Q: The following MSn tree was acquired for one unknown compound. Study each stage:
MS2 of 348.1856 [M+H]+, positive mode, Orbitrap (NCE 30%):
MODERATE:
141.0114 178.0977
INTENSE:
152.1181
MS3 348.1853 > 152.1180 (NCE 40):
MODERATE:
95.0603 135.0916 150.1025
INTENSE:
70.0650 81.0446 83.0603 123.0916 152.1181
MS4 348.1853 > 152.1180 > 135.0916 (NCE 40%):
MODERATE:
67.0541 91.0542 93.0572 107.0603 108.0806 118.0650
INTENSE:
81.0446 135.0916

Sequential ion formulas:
C17H26N5OS+ -(C9H12N2OS)-> C8H14N3+ -(H3N)-> C8H11N2+
- what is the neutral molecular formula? C17H25N5OS
- Resolved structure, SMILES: CC(C)(C)n1cncc1C1CCCN(C(=O)NCc2nccs2)C1
